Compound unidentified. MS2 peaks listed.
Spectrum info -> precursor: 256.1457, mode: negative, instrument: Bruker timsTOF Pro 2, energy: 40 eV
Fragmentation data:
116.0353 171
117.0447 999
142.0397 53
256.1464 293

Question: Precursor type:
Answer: [M-H]-
Question: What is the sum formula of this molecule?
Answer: C15H19N3O
Question: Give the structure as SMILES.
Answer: CC1CCCCC1NC(=O)c1ccc2[nH]cnc2c1
Question: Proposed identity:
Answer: N-(2-methylcyclohexyl)-1H-1,3-benzodiazole-5-carboxamide
